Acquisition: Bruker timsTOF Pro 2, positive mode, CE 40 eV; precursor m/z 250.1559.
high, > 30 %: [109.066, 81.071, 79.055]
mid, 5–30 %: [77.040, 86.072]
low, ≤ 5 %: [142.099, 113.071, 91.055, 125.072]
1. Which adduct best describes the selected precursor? [M+H]+
2. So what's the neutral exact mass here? 249.1477
3. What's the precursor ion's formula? C13H20N3O2+
4. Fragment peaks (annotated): 109.066 C7H9O+; 81.071 C6H9+; 79.055 C6H7+
5. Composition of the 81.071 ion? C6H9+
6. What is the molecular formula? C13H19N3O2
7. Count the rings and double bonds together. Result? 6
8. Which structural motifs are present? amide
9. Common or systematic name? N-[2-(5-ethyl-1,2,4-oxadiazol-3-yl)ethyl]bicyclo[3.1.0]hexane-6-carboxamide
10. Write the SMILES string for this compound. C(Cc1noc(CC)n1)NC(=O)C1C2CCCC21
